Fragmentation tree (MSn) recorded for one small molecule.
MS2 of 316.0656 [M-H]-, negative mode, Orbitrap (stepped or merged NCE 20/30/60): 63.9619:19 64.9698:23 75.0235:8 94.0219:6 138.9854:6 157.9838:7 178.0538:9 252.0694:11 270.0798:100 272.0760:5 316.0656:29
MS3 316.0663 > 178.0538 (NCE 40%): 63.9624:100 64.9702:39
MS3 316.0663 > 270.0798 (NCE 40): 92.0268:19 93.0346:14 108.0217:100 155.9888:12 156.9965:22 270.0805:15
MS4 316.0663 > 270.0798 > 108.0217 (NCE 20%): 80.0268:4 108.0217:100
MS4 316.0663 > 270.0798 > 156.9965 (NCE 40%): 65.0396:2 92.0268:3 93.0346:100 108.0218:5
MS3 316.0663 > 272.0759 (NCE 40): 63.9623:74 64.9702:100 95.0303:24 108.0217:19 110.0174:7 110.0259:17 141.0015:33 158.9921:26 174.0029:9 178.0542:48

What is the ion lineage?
C13H15FNO5S- -(C7H3FO2)-> C6H12NO3S-
C13H15FNO5S- -(CH2S)-> C12H13FNO5-
C13H15FNO5S- -(CO2)-> C12H15FNO3S-
1. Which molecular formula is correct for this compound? C13H16FNO5S
2. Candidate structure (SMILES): COC1CCN(S(=O)(=O)c2ccc(C(=O)O)cc2F)CC1
